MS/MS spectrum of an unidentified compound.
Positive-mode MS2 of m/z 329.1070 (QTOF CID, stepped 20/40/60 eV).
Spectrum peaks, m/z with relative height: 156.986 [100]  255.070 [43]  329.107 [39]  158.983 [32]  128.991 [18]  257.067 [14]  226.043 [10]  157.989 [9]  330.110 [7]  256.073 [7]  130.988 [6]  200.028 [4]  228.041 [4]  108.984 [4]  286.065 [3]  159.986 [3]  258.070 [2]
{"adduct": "[M+H]+", "formula": "C15H18ClFN2O3", "smiles": "COC(=O)CCN1CCN(C(=O)c2c(F)cccc2Cl)CC1"}
